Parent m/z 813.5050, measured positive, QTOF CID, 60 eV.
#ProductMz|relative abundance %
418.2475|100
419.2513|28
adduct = [2M+Na]+
formula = C24H33N3O2
rdbe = 10
